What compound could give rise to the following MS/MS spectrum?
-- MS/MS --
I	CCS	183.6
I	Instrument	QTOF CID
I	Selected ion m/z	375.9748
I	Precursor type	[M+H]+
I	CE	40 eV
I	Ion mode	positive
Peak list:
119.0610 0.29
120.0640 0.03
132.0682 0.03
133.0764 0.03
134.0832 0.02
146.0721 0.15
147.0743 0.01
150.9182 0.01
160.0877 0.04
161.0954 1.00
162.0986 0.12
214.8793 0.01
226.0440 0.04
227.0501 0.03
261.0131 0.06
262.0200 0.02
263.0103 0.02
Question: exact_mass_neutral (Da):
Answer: 374.9670
Question: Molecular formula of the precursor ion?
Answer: C13H12Cl2N3O2S2+
Question: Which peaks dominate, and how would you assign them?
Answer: 161.0954 C9H11N3+; 160.0877 C9H10N3+; 146.0721 C8H8N3+; 119.0610 C7H7N2+
Question: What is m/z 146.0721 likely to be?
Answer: C8H8N3+
Question: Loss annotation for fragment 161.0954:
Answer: C4HCl2O2S2
Question: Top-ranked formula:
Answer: C13H11Cl2N3O2S2
Question: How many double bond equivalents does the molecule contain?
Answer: 9
Question: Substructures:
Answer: aniline nitrogen; nitrile; sulfonamide; benzene ring; thiophene; aryl chloride
Question: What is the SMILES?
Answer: N(c1cc(N(C)C)ccc1C#N)S(=O)(=O)c1cc(Cl)sc1Cl
